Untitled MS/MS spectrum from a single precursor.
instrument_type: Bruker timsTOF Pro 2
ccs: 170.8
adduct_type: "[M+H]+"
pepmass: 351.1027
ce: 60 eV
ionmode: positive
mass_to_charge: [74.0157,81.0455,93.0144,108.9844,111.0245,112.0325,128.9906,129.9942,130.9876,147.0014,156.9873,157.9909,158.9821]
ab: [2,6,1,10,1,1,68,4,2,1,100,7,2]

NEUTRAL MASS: 350.0946
PRECURSOR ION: C16H17ClFN4O2+
FRAGMENTS: 128.9906 C6H3ClF+; 108.9844 C6H2Cl+
FORMULA: C16H16ClFN4O2
RDBE: 10
GROUPS: amide; benzene ring; piperazine; pyrazole; aryl fluoride; aryl chloride
SMILES: c1ccnn1CC(=O)N1CCN(C(=O)c2ccc(F)cc2Cl)CC1
